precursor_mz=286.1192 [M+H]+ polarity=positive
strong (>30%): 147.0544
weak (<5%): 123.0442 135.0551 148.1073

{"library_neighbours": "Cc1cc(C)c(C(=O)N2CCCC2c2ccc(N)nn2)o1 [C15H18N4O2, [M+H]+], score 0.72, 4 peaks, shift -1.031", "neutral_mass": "285.1113", "formula": "C15H15N3O3", "fragments": "147.0544 C8H7N2O+; 123.0442 C7H7O2+", "smiles": "N(Cc1ccc2[nH]c(=O)[nH]c2c1)C(=O)c1ccc(CC)o1", "instrument": "Bruker timsTOF Pro 2", "collision_energy": "20 eV", "ccs": "248.6"}
